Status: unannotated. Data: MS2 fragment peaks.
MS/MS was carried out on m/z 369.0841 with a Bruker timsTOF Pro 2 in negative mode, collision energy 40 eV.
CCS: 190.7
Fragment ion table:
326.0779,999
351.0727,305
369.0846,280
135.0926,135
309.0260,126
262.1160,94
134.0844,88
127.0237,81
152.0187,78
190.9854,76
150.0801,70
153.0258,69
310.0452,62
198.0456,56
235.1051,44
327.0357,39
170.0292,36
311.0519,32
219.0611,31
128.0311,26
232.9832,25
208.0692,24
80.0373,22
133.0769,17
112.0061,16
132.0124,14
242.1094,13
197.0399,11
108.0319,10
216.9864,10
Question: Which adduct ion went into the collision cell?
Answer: [M-H]-
Question: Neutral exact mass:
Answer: 370.0911
Question: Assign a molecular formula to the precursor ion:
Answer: C15H15F2N4O3S-
Question: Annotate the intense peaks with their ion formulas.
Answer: 351.0727 C15H13F2N4O2S-; 326.0779 C14H14F2N3O2S-; 135.0926 C8H11N2-
Question: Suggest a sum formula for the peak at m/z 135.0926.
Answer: C8H11N2-
Question: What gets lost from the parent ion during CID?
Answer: H2O (water) to 351.0727; CHNO (isocyanic acid) to 326.0779
Question: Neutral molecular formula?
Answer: C15H16F2N4O3S
Question: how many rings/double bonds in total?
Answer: 9
Question: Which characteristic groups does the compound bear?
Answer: amide; aniline nitrogen; sulfonamide; benzene ring; imidazole; aryl fluoride
Question: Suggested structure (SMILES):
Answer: CC1CCCc2nc(S(=O)(=O)Nc3cc(F)c(F)cc3C(N)=O)cn21
